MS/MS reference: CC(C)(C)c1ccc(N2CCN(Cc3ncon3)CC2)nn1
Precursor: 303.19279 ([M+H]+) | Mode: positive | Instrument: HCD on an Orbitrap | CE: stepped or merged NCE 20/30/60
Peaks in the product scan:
82.06497:118[C5H8N+] 152.11802:154[C8H14N3+] 163.11034:203[C9H13N3+] 178.13381:612[C10H16N3+] 189.12596:72[C11H15N3+] 204.14952:134[C12H18N3+] 233.17597:278[C13H21N4+] 303.19243:999[C15H23N6O+]
